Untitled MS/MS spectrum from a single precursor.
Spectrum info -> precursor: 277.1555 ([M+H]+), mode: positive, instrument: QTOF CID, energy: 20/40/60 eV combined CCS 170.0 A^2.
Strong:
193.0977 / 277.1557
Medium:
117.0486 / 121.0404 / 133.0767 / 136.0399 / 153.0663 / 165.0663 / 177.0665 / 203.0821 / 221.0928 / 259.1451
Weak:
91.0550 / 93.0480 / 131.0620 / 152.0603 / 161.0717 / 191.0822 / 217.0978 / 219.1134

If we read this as [M+H]+, the neutral should be 277.1555 - 1.0073 = 276.1482 Da.
Only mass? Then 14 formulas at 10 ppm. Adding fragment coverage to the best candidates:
C8H20N8OS +0.5 ppm, 13%
C15H20N2O3 +3.0 ppm, 89%
C10H21ClN6O +6.1 ppm, 64%
C9H21N6O2P +6.7 ppm, 53%
C8H17FN8O2 +8.6 ppm, 62%
Fragments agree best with C15H20N2O3, which has 7 rings plus double bonds and a +3.0 ppm error.
Assign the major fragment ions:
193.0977 C10H13N2O2+, loss of C5H8O
177.0665 C9H9N2O2+, loss of C6H12O
165.0663 C8H9N2O2+, loss of C7H12O
136.0399 C7H6NO2+, loss of C8H15NO
121.0404 C6H5N2O+, loss of C9H16O2
Annotated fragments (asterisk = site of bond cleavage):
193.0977 *C(C)CN(*)c1ccc(C(=O)OC)cn1
177.0665 *CN(C*)c1ccc(C(=O)OC)cn1
136.0399 *c1ccc(C(=O)OC)cn1
The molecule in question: methyl 6-(2-cyclopropyl-6-methylmorpholin-4-yl)pyridine-3-carboxylate (C15H20N2O3), SMILES COC(=O)c1ccc(N2CC(C)OC(C3CC3)C2)nc1.
